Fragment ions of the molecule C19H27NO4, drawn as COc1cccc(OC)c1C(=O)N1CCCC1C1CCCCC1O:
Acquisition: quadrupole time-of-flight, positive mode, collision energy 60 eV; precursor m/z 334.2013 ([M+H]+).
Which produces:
mass:
75.023, 77.039, 79.054, 92.026, 107.013, 107.050, 109.065, 120.021, 122.037, 135.045, 150.032, 165.055
INTENSITY:
0.03, 0.18, 0.04, 0.06, 0.66, 0.03, 0.03, 0.03, 0.72, 0.07, 1.00, 0.81
